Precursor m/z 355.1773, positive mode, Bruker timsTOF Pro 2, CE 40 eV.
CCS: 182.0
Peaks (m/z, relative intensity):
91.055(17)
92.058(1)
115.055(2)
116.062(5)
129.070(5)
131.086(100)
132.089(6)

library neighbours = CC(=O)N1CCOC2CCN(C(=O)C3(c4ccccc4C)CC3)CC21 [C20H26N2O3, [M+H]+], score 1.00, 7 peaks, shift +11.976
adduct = [M+H]+
formula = C19H22N4O3
fragments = 131.086 C10H11+, 129.070 C10H9+, 116.062 C9H8+, 91.055 C7H7+
smiles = Cc1ccccc1C1(C(=O)N2CC3COCC3(c3nnc(N)o3)C2)CC1
